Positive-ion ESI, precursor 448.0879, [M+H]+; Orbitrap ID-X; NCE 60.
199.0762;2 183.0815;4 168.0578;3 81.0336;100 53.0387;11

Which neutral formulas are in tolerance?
C11H19F2N7O6S2 (0.0 ppm), C21H21NO6S2 (-0.9 ppm), C19H21ClF3N3S2 (-2.5 ppm), C15H17ClF2N7O3P (+4.3 ppm); 161 CHNOPSFCl formulas within 5 ppm
MolecularFormula:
C21H21NO6S2
Deduce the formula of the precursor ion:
C21H22NO6S2+
Top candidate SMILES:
COc1ccc(-c2ccc(S(=O)(=O)N3CC(S(=O)(=O)Cc4ccco4)C3)cc2)cc1
